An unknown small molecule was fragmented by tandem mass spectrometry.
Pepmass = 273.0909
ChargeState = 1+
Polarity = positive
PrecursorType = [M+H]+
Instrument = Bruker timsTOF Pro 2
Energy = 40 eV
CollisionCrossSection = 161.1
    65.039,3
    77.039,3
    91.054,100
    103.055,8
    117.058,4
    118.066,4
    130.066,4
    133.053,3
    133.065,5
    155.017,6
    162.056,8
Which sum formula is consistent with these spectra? C11H16N2O4S
Structural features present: amide; methoxy; sulfonamide; benzene ring
Assigned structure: CNS(=O)(=O)c1cccc(CNC(=O)COC)c1
